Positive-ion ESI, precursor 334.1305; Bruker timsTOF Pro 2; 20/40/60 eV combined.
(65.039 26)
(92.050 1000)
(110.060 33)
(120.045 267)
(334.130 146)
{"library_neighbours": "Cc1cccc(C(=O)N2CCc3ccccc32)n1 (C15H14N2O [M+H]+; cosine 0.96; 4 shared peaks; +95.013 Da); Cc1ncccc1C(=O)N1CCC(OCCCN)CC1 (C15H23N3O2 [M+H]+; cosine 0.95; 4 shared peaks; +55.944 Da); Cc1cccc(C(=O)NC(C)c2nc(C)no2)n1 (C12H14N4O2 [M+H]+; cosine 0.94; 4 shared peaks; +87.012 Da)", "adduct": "[M+H]+", "formula": "C18H15N5O2", "fragments": "92.050 C6H6N+", "rdbe": "14", "smiles": "n1(-c2cccc(-c3noc(-c4ncccc4C)n3)c2)c(C)c[nH]c1=O"}
